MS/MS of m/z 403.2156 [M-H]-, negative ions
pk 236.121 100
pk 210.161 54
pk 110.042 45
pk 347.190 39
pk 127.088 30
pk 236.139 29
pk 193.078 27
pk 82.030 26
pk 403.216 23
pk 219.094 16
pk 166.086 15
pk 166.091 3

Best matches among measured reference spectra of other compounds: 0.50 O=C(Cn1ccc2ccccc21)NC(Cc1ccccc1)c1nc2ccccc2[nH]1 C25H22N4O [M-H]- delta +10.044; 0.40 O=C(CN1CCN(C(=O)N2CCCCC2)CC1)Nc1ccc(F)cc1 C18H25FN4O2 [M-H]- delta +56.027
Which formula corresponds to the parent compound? C21H29FN4O3
Formula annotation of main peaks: 347.190 C18H24FN4O2-; 236.121 C12H15FN3O-; 210.161 C11H20N3O-; 127.088 C6H11N2O-; 110.042 C6H5FN-
What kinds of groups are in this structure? amide, tertiary amine, benzene ring, piperidine, piperazine, aryl fluoride
Exam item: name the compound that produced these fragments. N-(4-fluorophenyl)-2-[4-(1-propanoylpiperidine-2-carbonyl)piperazin-1-yl]acetamide
Proposed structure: CCC(=O)N1CCCCC1C(=O)N1CCN(CC(=O)Nc2ccc(F)cc2)CC1
Instrument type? Bruker timsTOF Pro 2
Collision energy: 40 eV
Collision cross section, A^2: 191.2
